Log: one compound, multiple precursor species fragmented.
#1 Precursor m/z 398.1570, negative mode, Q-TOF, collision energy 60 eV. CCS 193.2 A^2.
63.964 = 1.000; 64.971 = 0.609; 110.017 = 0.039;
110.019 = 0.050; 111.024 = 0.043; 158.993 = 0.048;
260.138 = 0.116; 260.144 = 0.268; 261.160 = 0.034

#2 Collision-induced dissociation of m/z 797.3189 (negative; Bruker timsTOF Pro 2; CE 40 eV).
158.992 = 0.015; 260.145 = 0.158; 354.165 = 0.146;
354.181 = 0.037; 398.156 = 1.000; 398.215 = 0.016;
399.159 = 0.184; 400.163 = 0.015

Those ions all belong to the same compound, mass 399.1643 from 398.1570 as [M-H]-, 399.1631 from 797.3189 as [2M-H]-.
- Give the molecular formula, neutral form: C18H26FN3O4S
- Assign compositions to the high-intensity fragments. from the [M-H]- precursor, 260.144 C11H22N3O2S-, 158.993 C6H4FO2S-, 64.971 HO2S-, 63.964 O2S-
- Report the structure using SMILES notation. CN1CCCCC1CN1CCN(S(=O)(=O)c2cc(F)cc(C(=O)O)c2)CC1
